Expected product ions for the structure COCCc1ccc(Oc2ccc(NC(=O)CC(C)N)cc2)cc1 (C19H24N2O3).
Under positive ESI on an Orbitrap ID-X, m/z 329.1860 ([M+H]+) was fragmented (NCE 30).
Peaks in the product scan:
# high [> 30 %]
44.0493 244.1333 254.1176
# mid [5–30 %]
95.0852 133.0644 137.0706 158.0598 212.1069
# low [≤ 5 %]
93.0569 119.0488 167.0857 268.1334
